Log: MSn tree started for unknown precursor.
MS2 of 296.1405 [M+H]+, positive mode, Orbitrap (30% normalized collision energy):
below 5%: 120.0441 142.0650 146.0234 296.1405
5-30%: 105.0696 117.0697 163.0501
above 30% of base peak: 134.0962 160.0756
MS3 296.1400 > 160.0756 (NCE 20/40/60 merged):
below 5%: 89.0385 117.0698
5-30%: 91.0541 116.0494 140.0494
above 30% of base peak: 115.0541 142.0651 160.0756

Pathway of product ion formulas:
C17H18N3O2+ -(C7H8N2O)-> C10H10NO+
FORMULA	C17H17N3O2
SMILES	O=C(Nc1ccc(C(N)=O)cc1)N1CCc2ccccc2C1
